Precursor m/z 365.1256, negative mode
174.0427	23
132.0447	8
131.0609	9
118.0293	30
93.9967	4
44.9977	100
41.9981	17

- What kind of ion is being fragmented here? [M+HCOO]-
- Neutral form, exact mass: 320.1273
- what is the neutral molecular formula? C18H16N4O2
- Major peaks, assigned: 174.0427 C9H6N2O2-; 131.0609 C8H7N2-; 118.0293 C7H4NO-; 41.9981 CNO-
- Moieties: amide, benzene ring, imidazole
- Candidate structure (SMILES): Cn1c(CNC(=O)Cc2noc3ccccc23)nc2ccccc21
- Instrument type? Orbitrap ID-X
- CE: 60% (normalized)
